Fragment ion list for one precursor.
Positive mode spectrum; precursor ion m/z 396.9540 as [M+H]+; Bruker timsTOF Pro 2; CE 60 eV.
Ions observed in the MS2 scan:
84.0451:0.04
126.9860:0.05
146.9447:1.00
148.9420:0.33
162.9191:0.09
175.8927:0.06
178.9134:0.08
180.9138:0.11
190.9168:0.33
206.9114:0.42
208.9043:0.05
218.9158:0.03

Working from [M+H]+: M = 396.9540 - 1.0073 = 395.9467 Da.
The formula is C11H13BrN2O5S2 (+4.5 ppm, RDBE 6).
Diagnostic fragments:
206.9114 C5H4BrO2S+, loss of C6H10N2O3S
190.9168 C5H4BrOS+, loss of C6H10N2O4S
175.8927 C4HBrOS+, loss of C7H13N2O4S
84.0451 C4H6NO+, loss of C7H8BrNO4S2
Annotated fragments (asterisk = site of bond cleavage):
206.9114 *OC(=O)c1cc(Br)c(*)s1
190.9168 *C(=O)c1cc(Br)c(*)s1
84.0451 *CNC(=O)C(*)C
The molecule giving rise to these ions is COC(=O)c1cc(Br)c(S(=O)(=O)N2CCNC(=O)C2C)s1 (C11H13BrN2O5S2).
